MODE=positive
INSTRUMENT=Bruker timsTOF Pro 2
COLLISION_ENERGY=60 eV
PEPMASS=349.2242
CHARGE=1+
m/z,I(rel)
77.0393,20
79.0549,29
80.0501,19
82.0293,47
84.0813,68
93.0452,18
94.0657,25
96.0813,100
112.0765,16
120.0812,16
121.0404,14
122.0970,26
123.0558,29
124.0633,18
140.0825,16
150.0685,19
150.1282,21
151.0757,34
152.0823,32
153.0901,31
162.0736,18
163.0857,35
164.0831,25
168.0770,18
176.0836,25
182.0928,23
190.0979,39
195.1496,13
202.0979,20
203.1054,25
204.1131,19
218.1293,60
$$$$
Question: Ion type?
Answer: [M+H]+
Question: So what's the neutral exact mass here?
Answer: 348.2161
Question: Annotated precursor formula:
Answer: C18H29N4O3+
Question: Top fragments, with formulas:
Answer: 218.1293 C12H16N3O+, 190.0979 C10H12N3O+, 96.0813 C6H10N+, 84.0813 C5H10N+, 82.0293 C4H4NO+
Question: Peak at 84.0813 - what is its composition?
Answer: C5H10N+
Question: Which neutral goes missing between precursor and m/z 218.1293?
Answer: C6H13NO2
Question: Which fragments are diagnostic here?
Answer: 84.0813 = tetrahydropyridinium (piperidine type)
Question: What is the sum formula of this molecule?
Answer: C18H28N4O3
Question: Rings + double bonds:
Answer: 7
Question: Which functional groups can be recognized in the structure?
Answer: lactam, methoxy, aniline nitrogen, piperidine, pyrimidine
Question: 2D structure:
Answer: COCc1nc(OC)cc(N2CCC(CN3CCCCC3=O)CC2)n1
Question: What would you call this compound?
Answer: 1-({1-[6-methoxy-2-(methoxymethyl)pyrimidin-4-yl]piperidin-4-yl}methyl)piperidin-2-one
